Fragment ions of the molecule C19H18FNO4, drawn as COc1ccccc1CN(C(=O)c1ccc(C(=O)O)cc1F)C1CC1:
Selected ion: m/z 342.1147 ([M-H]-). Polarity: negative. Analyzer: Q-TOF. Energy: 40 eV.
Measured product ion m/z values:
94.022[5] (C6H3F-) / 95.029[19] (C6H4F-) / 180.058[37] / 193.065[28] / 195.082[13]
207.069[38] / 208.052[9] / 220.075[7] / 222.056[100] / 234.055[22] (C15H8NO2-)
236.071[5] (C15H10NO2-) / 263.096[40] (C17H13NO2-)
CCS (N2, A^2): 208.6
